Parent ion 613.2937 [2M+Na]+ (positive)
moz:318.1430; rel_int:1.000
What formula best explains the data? C14H21N3O4
Instrument: Bruker timsTOF Pro 2
Collision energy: 20 eV
Collision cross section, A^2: 233.8
